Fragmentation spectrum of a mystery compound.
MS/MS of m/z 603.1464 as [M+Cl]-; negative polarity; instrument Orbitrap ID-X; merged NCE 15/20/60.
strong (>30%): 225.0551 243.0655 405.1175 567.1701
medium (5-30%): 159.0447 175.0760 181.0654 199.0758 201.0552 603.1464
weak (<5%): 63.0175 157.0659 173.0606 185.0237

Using [M+Cl]-, the arithmetic 603.1464 - 34.9694 gives 568.1770 Da for M.
Tolerance 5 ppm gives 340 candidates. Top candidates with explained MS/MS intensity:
C24H22F6N8O2 0.0 ppm, 99%
C28H26F2N4O7 +0.1 ppm, 99%
C32H21FN8O2 -0.3 ppm, 99%
C30H32O9S +0.5 ppm, 99%
C26H32O14 -3.9 ppm, 99%
Fragment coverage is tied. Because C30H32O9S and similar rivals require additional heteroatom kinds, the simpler C26H32O14 is chosen (-3.9 ppm; RDBE 11).
Interpreting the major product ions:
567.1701 C26H31O14-, loss of hydrogen chloride (ClH)
243.0655 C14H11O4-, loss of C12H21ClO10
225.0551 C14H9O3-, loss of C12H23ClO11
201.0552 C12H9O3-, loss of C14H23ClO11
199.0758 C13H11O2-, loss of C13H21ClO12
185.0237 C11H5O3-, loss of C15H27ClO11
181.0654 C13H9O-, loss of C13H23ClO13
173.0606 C11H9O2-, loss of C15H23ClO12
159.0447 C10H7O2-, loss of C16H25ClO12
On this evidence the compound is Mulberroside A (C26H32O14), SMILES OCC1OC(Oc2cc(O)cc(C=Cc3ccc(OC4OC(CO)C(O)C(O)C4O)cc3O)c2)C(O)C(O)C1O.
Which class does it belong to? Stilbenes / Stilbene glycosides
Which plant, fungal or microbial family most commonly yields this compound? Moraceae
